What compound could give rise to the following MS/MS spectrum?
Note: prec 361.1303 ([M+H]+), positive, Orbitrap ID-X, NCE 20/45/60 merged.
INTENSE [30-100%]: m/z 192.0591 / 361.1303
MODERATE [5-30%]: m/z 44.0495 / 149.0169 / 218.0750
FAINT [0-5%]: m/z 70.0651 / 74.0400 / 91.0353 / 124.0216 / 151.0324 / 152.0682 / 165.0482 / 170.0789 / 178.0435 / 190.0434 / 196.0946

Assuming [M+H]+, what neutral mass results? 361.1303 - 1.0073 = 360.1230 Da.
51 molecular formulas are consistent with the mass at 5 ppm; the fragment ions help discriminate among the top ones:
C13H16N10OS +0.3 ppm, 99%
C15H19F3N4OS -0.4 ppm, 100%
C14H21ClF4N2O2 +0.7 ppm, 99%
C13H21F4N2O3P +1.2 ppm, 99%
C10H17FN10O2S -2.9 ppm, 99%
The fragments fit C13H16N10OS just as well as C15H19F3N4OS, but the true formula is C15H19F3N4OS (-0.4 ppm, RDBE 7).
Candidate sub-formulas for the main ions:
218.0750 C11H12N3S+, loss of C4H8F3NO
192.0591 C9H10N3S+, loss of C6H10F3NO
149.0169 C7H5N2S+, loss of C8H15F3N2O
44.0495 C2H6N+, loss of C13H14F3N3OS
Assign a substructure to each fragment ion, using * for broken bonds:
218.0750 *CCN(CC*)c1ncnc2sc(C)cc12
149.0169 *c1ncnc2sc(C)cc12
So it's c12cc(C)sc1ncnc2N1CCN(CC(C)(O)C(F)(F)F)CC1, which fits C15H19F3N4OS.
